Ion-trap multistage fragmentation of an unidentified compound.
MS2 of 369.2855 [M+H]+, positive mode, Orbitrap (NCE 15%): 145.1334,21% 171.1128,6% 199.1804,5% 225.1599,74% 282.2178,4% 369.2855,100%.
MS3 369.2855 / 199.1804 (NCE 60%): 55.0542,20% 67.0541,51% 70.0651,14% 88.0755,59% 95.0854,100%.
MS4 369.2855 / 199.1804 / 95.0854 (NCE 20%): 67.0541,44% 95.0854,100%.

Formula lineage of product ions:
C19H37N4O3+, minus C8H14N2O2 gives C11H23N2O+, minus C4H12N2O gives C7H11+
{"formula": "C19H36N4O3", "smiles": "C1COCCN1C(C)CNC(=O)NCC1(N2CCOCC2)CCCCC1"}
